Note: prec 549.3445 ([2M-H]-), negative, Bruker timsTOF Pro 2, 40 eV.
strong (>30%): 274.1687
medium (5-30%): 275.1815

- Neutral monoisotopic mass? 275.1746
- Give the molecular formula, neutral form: C14H21N5O
- Determine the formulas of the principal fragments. 274.1687 C14H20N5O-
